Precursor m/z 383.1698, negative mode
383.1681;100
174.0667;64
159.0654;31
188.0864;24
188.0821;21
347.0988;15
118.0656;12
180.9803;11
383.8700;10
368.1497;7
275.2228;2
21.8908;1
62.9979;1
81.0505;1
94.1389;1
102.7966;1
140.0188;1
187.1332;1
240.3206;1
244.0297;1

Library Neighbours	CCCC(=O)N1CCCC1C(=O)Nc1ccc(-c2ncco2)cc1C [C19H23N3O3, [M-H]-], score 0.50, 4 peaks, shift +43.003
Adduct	[M-H]-
Formula	C18H23F3N4O2
Groups	amide, pyridine, piperidine, pyrazole, trifluoromethyl
Smiles	Cn1[nH]c(=O)c2c(C)c(CCC(=O)N3CCCC(C(F)(F)F)C3)c(C)nc21
Name	1,4,6-trimethyl-5-{3-oxo-3-[3-(trifluoromethyl)piperidin-1-yl]propyl}-1H,2H,3H-pyrazolo[3,4-b]pyridin-3-one
Instrument	Bruker timsTOF Pro 2
Collision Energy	20/40/60 eV combined
Ccs	190.7
